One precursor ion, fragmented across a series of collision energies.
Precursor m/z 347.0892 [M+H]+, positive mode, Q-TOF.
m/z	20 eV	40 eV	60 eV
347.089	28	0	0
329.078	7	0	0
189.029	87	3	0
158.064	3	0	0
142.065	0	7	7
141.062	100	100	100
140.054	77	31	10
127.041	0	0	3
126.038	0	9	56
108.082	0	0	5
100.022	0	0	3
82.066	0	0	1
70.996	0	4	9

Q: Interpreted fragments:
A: 189.029 C7H11NOS2+; 141.062 C7H11NS+; 140.054 C7H10NS+; 126.038 C6H8NS+
Q: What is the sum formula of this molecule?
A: C17H18N2O2S2
Q: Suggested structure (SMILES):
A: CC(C)c1nc(CS(=O)Cc2cc(-c3ccccc3)no2)cs1
